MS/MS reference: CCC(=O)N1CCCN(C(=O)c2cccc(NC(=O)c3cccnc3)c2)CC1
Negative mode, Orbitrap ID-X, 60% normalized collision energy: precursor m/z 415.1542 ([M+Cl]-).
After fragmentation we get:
abundant	41.9980 [CNO-]; 92.0500 [C6H6N-]; 161.0350 [C8H5N2O2-]; 187.0503; 244.1083 [C13H14N3O2-]; 379.1765 [C21H23N4O3-]
less abundant	72.0451 [C3H6NO-]
